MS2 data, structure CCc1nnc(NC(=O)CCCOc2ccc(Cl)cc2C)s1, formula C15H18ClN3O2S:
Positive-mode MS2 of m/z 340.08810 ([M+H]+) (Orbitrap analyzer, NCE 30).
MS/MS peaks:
69.03335(9)|130.04318(100)|155.02565(5)|193.04131(5)|198.06940(11)|211.05203(6)
